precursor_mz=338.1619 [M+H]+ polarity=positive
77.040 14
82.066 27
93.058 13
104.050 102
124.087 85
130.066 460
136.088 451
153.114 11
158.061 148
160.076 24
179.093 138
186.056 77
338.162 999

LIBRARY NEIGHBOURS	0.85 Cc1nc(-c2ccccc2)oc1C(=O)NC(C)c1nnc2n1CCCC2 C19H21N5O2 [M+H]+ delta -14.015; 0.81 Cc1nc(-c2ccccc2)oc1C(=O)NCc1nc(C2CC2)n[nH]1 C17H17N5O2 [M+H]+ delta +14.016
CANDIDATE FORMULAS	C18H19N5O2 (+2.2 ppm), C16H24N3O3P (-2.7 ppm), C14H25ClFN3O3 (-6.6 ppm), C15H23N5O2S (-7.8 ppm), C15H20F5N3 (-9.2 ppm); 37 CHNOPSFCl formulas within 10 ppm
FORMULA	C18H19N5O2
FRAGMENTS	186.056 C11H8NO2+, 179.093 C8H11N4O+, 158.061 C10H8NO+, 136.088 C7H10N3+, 130.066 C9H8N+, 124.087 C6H10N3+
SMILES	Cc1nc(-c2ccccc2)oc1C(=O)NCc1nnc2n1CCCC2
INSTRUMENT	Bruker timsTOF Pro 2
COLLISION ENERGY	20/40/60 eV combined
CCS	189.2
